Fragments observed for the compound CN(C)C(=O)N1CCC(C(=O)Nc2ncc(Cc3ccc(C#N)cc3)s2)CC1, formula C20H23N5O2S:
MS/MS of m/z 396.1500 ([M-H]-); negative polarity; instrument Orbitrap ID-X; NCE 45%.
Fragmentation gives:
WEAK, ≤ 5 %: 41.9981 [CNO-],116.0503 [C8H6N-],124.9809 [C4HN2OS-],153.0455,160.0221,215.0857,253.0882 [C11H15N3O2S-],280.0984 [C12H16N4O2S-]
MEDIUM, 5–30 %: 57.9752,180.0563,187.0331 [C10H7N2S-],188.0173,213.0361,214.0202,214.0441 [C11H8N3S-],369.1395 [C19H21N4O2S-],396.1501 [C20H22N5O2S-]
STRONG, > 30 %: 97.9940 [C3H2N2S-],223.1197
